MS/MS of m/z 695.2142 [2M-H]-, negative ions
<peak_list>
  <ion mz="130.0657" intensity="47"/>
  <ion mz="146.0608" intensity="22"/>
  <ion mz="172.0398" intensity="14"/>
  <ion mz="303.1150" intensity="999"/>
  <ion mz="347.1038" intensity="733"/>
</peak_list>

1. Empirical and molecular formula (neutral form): C20H16N2O4
2. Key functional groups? carboxylic acid; amide; benzene ring; indole; furan
3. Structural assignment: O=C(Cc1c[nH]c2ccccc12)NCc1c(C(=O)O)oc2ccccc12
4. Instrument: Bruker timsTOF Pro 2
5. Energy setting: 20/40/60 eV combined
6. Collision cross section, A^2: 251.3
